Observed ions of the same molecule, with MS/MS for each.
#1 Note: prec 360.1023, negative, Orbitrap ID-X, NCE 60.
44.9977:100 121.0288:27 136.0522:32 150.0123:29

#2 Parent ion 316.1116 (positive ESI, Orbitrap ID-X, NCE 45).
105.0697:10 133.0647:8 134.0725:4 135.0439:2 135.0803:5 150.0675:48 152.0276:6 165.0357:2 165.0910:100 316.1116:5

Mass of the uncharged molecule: 315.1041 from 360.1023 as [M+HCOO]-; 315.1043 from 316.1116 as [M+H]+.
MolecularFormula:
C16H17N3O2S
For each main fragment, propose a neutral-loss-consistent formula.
from the [M+H]+ precursor, 165.0910 C10H13O2+, 152.0276 C6H6N3S+, 150.0675 C9H10O2+, 133.0647 C9H9O+, 105.0697 C8H9+
Compound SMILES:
COc1ccc(CCNc2ncnc3sccc23)cc1OC
